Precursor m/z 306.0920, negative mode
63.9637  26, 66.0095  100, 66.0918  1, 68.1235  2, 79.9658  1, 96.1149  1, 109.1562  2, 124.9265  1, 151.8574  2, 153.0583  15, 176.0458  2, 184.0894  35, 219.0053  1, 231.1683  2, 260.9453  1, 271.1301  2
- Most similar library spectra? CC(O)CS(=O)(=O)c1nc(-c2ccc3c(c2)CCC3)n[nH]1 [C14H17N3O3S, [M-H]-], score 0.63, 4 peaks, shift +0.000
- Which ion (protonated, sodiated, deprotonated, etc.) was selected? [M-H]-
- Formula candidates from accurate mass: C14H17N3O3S (+0.7 ppm), C9H20F3N3OS2 (-2.3 ppm), C10H19ClN5O2P (+9.1 ppm), C11H18ClF4NO2 (+10.0 ppm); 47 CHNOPSFCl formulas within 10 ppm
- Which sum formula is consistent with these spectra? C14H17N3O3S
- Main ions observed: 184.0894 C11H10N3-, 66.0095 C2N3-, 63.9637 O2S-
- functional_groups: sulfone, alcohol, benzene ring
- Annotated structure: O=S(=O)(CCCO)c1nc(-c2ccc3c(c2)CCC3)n[nH]1
- Instrument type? Bruker timsTOF Pro 2
- Collision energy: 60 eV
- Collision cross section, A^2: 176.2
